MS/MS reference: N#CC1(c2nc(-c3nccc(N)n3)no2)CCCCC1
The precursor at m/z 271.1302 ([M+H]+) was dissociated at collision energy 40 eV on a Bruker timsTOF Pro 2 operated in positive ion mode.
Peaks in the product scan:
{"msms": [[67.030, 3], [67.055, 2], [77.039, 5], [79.055, 26], [81.070, 100], [91.055, 9], [93.058, 6], [94.040, 50], [108.081, 9], [121.051, 21], [136.062, 42], [137.048, 20], [271.131, 11]]}
